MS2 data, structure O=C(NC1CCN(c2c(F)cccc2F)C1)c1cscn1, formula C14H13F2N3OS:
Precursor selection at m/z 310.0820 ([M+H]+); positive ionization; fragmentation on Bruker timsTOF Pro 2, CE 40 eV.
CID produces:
DOMINANT [> 30 %]: m/z 111.986 [C4H2NOS+], 140.032 [C7H4F2N+], 142.048 [C7H6F2N+], 182.079 [C10H10F2N+]
INTERMEDIATE [5–30 %]: m/z 111.002, 180.063 [C10H8F2N+], 264.042 [C12H8F2N3S+]
MINOR [≤ 5 %]: m/z 120.025
CCS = 162.6
